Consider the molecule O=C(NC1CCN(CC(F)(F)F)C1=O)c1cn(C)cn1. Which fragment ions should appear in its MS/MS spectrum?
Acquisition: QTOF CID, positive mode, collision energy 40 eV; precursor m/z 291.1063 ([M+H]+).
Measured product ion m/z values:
81.046	32
108.056	62
109.040	999
138.053	21
146.042	36
166.048	52
CCS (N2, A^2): 158.5
